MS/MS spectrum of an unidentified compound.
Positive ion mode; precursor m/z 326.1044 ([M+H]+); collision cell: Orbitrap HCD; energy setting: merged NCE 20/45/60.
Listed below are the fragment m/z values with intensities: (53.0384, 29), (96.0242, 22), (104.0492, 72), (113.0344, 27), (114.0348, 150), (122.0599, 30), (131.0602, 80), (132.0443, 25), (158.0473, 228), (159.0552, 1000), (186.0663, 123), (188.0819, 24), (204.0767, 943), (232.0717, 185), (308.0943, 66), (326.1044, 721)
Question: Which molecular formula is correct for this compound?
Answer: C16H12FN5O2
Question: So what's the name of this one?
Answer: Auglurant
Question: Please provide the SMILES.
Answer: Cc1cc(Oc2cncnc2)cc(C(=O)Nc2ccc(F)cn2)n1
